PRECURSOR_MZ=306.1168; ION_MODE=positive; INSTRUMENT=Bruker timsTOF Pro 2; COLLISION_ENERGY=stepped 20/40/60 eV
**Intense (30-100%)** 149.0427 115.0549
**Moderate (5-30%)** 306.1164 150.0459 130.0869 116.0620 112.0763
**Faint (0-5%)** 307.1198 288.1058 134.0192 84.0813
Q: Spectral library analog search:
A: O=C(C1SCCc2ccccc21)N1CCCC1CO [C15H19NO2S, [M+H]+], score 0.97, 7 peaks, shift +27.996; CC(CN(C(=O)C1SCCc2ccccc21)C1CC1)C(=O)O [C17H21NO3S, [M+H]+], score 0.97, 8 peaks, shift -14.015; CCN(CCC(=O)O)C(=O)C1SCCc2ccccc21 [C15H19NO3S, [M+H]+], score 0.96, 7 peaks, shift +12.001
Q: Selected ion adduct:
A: [M+H]+
Q: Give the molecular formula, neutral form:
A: C16H19NO3S
Q: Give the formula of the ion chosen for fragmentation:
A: C16H20NO3S+
Q: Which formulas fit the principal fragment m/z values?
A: 149.0427 C9H9S+; 130.0869 C6H12NO2+; 115.0549 C9H7+
Q: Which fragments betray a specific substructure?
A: 84.0813 = tetrahydropyridinium (piperidine type)
Q: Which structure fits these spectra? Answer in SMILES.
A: O=C(O)C1CCCN(C(=O)C2SCCc3ccccc32)C1
